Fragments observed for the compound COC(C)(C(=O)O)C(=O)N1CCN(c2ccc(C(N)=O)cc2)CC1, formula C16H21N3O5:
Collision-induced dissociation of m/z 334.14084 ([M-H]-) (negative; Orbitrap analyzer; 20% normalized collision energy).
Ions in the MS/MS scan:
290.15118,100|204.11440,89|161.07234,29|85.02964,26|274.11981,20|149.07231,9|147.05659,9|128.07207,6|307.11755,5|41.99847,5|246.12465,3|57.03463,2
